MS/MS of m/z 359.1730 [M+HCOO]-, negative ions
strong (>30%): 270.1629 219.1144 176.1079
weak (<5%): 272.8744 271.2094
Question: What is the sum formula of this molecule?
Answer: C17H22N4O2
Question: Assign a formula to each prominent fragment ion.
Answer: 219.1144 C12H15N2O2-; 176.1079 C11H14NO-
Question: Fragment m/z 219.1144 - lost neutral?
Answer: C6H8N2O2
Question: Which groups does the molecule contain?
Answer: phenol, urea, benzene ring, piperidine, pyrazole
Question: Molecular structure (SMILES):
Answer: Cc1n[nH]cc1CNC(=O)N1CCC(c2ccc(O)cc2)CC1
Question: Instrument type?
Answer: Bruker timsTOF Pro 2
Question: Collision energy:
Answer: 40 eV
Question: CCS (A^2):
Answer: 243.8
